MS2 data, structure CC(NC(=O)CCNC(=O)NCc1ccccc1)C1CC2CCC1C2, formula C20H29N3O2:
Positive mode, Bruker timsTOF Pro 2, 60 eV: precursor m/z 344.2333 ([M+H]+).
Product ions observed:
>30%: 81.070 [C6H9+] 91.055 [C7H7+]. 5-30%: 79.054 [C6H7+] 67.054 [C5H7+] 123.117 [C9H15+] 72.044 [C3H6NO+]. <5%: 65.038 [C5H5+] 95.086 [C7H11+] 77.038 [C6H5+] 98.024 [C4H4NO2+].
Collision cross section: 193.5
